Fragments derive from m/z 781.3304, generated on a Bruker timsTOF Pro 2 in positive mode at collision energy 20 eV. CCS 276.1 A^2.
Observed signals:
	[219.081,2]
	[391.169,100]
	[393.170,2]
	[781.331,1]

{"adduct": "[2M+H]+", "formula": "C20H26N2O4S", "groups": "lactam; sulfonamide; benzene ring", "smiles": "CCOc1ccc(S(=O)(=O)NCC(C)N2CCCCC2=O)c2ccccc12"}
